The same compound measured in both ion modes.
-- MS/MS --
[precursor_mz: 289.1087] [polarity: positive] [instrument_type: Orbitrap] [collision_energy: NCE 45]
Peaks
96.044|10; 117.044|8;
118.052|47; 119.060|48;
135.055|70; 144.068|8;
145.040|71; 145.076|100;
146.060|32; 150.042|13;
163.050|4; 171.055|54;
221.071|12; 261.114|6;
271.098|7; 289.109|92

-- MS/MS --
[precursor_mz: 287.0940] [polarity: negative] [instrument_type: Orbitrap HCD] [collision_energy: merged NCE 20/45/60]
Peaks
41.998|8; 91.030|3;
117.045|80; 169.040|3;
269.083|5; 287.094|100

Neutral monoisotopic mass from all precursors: 288.1014 from 289.1087 as [M+H]+, 288.1013 from 287.0940 as [M-H]-.
{"formula": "C17H12N4O", "fragments": "from the [M-H]- precursor, 269.083 C17H9N4-, 169.040 C10H5N2O-, 117.045 C7H5N2-, 41.998 CNO-", "smiles": "O=C(Nc1cnc2ccccc2c1)c1ccc2nccn2c1"}
